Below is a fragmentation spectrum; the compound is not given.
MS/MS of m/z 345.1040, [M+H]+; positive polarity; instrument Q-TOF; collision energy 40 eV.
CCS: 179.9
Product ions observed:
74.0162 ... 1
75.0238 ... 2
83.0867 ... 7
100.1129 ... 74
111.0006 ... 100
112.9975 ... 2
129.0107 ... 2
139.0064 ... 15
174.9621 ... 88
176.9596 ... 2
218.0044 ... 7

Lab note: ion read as [M+H]+, so M = 345.1040 - 1.0073 = 344.0967 Da.
Mass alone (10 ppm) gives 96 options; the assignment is C15H21ClN2O3S, error +1.7 ppm, RDBE 6.
Fragments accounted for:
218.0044 C8H9ClNO2S+, loss of C7H13NO
174.9621 C6H4ClO2S+, loss of C9H18N2O
100.1129 C6H14N+, loss of C9H8ClNO3S
83.0867 C6H11+, loss of C9H11ClN2O3S
Substructure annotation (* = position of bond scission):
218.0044 *C(C)NS(=O)(=O)c1ccc(Cl)cc1
174.9621 *S(=O)(=O)c1ccc(Cl)cc1
100.1129 *NC1(C(C)C)CC1
83.0867 *C1(C(C)C)CC1
What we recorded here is (2S)-2-(4-chlorobenzenesulfonamido)-N-[1-(propan-2-yl)cyclopropyl]propanamide, with formula C15H21ClN2O3S and SMILES CC(NS(=O)(=O)c1ccc(Cl)cc1)C(=O)NC1(C(C)C)CC1.
